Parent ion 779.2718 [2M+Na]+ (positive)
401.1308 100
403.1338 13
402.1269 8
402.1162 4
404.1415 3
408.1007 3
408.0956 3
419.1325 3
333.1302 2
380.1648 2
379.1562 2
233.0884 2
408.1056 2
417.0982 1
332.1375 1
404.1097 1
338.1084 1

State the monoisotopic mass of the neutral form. 378.1402. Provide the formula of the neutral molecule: C22H22N2O2S. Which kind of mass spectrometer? Bruker timsTOF Pro 2. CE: 20 eV. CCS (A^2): 269.1.
